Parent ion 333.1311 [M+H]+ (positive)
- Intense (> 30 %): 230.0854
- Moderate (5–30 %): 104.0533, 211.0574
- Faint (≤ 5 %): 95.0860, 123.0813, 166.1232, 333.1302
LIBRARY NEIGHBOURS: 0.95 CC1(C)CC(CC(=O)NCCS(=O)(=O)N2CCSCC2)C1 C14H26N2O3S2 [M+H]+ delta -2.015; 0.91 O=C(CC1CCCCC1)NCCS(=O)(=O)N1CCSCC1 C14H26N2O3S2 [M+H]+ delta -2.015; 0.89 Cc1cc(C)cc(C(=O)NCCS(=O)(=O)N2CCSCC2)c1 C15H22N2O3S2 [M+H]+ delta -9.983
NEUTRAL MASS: 332.1228
CANDIDATE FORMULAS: C12H24ClF2N2O2P (+1.9 ppm), C14H24N2O3S2 (+3.0 ppm), C12H21FN6S2 (-4.5 ppm); 69 CHNOPSFCl formulas within 10 ppm
FORMULA: C14H24N2O3S2
FRAGMENTS: 230.0854 C10H16NO3S+, 123.0813 C8H11O+, 104.0533 C4H10NS+, 95.0860 C7H11+
SMILES: O=C(NCCS(=O)(=O)N1CCSCC1)C1CC2CCC1C2
INSTRUMENT: Bruker timsTOF Pro 2
COLLISION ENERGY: 20 eV
CCS: 179.0
